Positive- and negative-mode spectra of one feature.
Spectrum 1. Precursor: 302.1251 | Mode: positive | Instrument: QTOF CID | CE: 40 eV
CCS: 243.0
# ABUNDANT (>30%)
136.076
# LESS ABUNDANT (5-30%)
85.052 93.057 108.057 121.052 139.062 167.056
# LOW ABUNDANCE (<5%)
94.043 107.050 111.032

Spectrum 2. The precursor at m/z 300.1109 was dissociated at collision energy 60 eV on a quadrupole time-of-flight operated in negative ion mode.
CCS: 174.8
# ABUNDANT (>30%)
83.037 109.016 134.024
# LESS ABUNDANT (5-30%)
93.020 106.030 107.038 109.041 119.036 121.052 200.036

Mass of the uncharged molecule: 301.1178 from 302.1251 as [M+H]+, 301.1182 from 300.1109 as [M-H]-.
FORMULA: C14H15N5O3
FRAGMENTS: from the [M+H]+ precursor, 167.056 C6H7N4O2+, 139.062 C5H7N4O+, 136.076 C8H10NO+, 121.052 C5H5N4+, 85.052 C2H5N4+
SMILES: c1nnc(NC(=O)C2CC(=O)N(c3ccc(OC)cc3)C2)[nH]1
